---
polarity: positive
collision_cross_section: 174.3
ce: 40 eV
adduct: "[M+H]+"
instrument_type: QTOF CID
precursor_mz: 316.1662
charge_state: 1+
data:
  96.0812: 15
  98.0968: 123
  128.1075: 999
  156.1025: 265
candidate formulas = C11H27Cl2N5O (-1.1 ppm), C17H21N3O3 (+2.0 ppm), C12H22ClN7O (+4.7 ppm), C15H20F3N3O (+9.8 ppm); 34 CHNOPSFCl formulas within 10 ppm
formula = C17H21N3O3
smiles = COC(=O)C1CCCCN1Cc1nc(Cc2ccccc2)no1
